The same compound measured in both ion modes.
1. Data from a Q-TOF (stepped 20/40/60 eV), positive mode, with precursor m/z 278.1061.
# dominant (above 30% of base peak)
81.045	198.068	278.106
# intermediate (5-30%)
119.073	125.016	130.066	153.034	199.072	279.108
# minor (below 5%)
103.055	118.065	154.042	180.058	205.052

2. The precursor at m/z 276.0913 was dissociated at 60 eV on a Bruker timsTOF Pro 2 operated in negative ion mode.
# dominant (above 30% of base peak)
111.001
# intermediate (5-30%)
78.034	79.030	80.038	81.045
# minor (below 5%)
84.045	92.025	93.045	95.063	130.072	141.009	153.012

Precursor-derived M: 277.0988 from 278.1061 as [M+H]+, 277.0986 from 276.0913 as [M-H]-.
Formula	C14H16ClN3O
Fragments	from the [M-H]- precursor, 111.001 C6H4Cl-; 81.045 C4H5N2-; 80.038 C4H4N2-; 79.030 C4H3N2-; 78.034 C5H4N-
Smiles	Clc1ccc(C2CN(Cc3c[nH]cn3)CCO2)cc1
